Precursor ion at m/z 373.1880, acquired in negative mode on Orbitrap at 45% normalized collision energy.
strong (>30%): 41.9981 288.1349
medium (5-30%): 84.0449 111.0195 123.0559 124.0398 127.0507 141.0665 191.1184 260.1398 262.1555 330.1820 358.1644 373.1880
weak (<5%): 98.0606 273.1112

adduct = [M-H]-
formula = C19H26N4O4
fragments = 288.1349 C15H18N3O3-; 141.0665 C6H9N2O2-; 41.9981 CNO-
diagnostic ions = 41.9981 = cyanate
smiles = COc1ccccc1N1CCC(NC(=O)CN2C(=O)NC(C)(C)C2=O)CC1
